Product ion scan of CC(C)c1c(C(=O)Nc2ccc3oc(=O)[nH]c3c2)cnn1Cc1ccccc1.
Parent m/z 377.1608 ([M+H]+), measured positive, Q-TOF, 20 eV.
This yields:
strong (>30%): 91.054 [C7H7+] 377.161 [C21H21N4O3+]
medium (5-30%): 227.119 [C14H15N2O+] 137.071 [C7H9N2O+] 201.139 [C13H17N2+]
weak (<5%): 285.099 [C14H13N4O3+]
